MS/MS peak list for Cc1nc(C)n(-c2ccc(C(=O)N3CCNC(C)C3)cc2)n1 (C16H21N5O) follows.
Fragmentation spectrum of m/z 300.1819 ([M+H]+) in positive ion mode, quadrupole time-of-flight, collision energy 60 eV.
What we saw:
#m/z,Relative intensity,Ion
90.034,1.00,C6H4N+
98.071,0.03,C4H8N3+
104.050,0.05,C7H6N+
118.029,0.43,C7H4NO+
131.061,0.11,C8H7N2+
145.076,0.05,C9H9N2+
159.057,0.07,C9H7N2O+
172.088,0.09,C10H10N3+
173.095,0.67,C12H13O+
187.111,0.03,
202.098,0.03,C11H12N3O+
229.110,0.11,C12H13N4O+
CCS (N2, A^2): 180.4
